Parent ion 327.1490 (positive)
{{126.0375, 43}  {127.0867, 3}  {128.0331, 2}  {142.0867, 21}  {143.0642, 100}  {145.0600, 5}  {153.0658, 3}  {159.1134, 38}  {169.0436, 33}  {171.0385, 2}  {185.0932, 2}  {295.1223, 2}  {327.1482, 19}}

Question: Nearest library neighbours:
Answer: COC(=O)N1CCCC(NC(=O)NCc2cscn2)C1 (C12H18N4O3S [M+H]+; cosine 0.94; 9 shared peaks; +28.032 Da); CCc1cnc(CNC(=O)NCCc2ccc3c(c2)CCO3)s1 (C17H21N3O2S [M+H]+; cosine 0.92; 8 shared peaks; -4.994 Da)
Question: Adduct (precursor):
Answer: [M+H]+
Question: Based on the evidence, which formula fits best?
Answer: C14H22N4O3S
Question: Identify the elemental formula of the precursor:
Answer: C14H23N4O3S+
Question: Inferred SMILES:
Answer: O=C(OC)N1CCCC(NC(=O)NCc2csc(CC)n2)C1
Question: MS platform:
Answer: Bruker timsTOF Pro 2
Question: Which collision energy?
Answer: 20 eV
Question: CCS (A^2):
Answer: 170.1
